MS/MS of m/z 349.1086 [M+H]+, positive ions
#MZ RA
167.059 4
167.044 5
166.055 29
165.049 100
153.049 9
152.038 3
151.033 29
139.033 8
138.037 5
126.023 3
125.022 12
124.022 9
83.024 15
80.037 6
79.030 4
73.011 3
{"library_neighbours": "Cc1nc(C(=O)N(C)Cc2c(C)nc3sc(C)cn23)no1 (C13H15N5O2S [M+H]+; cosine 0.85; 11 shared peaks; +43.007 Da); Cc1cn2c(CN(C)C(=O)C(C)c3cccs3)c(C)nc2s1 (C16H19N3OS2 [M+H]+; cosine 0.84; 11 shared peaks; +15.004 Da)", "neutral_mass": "348.1005", "formula": "C14H16N6O3S", "fragments": "165.049 C8H9N2S+, 153.049 C7H9N2S+, 151.033 C7H7N2S+, 139.033 C6H7N2S+, 80.037 C4H4N2+", "smiles": "Cc1cn2c(CN(C)C(=O)c3c([N+](=O)[O-])cnn3C)c(C)nc2s1", "instrument": "Bruker timsTOF Pro 2", "collision_energy": "60 eV", "ccs": "174.7"}
